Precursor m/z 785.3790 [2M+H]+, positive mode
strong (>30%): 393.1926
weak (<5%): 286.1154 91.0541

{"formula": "C22H24N4O3", "fragments": "393.1926 C22H25N4O3+, 91.0541 C7H7+", "smiles": "CCn1c(=O)[nH]c2cc(C(=O)N3CCN(Cc4ccccc4)CC3)ccc2c1=O", "name": "7-(4-benzylpiperazine-1-carbonyl)-3-ethyl-1,2,3,4-tetrahydroquinazoline-2,4-dione", "instrument": "Bruker timsTOF Pro 2", "collision_energy": "40 eV", "ccs": "289.8"}
